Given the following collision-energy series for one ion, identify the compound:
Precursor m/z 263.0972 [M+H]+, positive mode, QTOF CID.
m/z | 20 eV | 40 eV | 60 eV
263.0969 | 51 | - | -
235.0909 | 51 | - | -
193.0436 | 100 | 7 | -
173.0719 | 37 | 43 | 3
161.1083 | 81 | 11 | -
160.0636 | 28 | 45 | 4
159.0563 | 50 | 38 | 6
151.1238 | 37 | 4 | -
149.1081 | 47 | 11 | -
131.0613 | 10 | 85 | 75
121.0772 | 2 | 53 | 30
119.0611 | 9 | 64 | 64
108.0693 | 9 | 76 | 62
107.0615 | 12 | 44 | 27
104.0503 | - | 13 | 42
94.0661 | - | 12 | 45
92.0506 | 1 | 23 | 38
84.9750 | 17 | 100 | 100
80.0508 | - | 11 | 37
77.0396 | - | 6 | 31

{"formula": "C12H14N4OS", "smiles": "CCCNc1ccccc1NC(=O)c1csnn1"}
